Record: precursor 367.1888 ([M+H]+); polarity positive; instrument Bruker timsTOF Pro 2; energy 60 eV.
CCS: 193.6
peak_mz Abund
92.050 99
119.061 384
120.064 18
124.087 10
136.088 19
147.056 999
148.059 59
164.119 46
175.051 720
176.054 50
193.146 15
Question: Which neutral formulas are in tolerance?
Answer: C19H22N6O2 (+3.0 ppm), C15H27F5O4 (-3.9 ppm), C16H26ClF3N4 (+4.7 ppm); 59 CHNOPSFCl formulas within 10 ppm
Question: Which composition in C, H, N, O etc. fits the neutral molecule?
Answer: C19H22N6O2
Question: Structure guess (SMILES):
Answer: Cn1c(=O)[nH]c2cc(C(=O)N3CCCC(c4nnc5n4CCC5)C3)ccc21
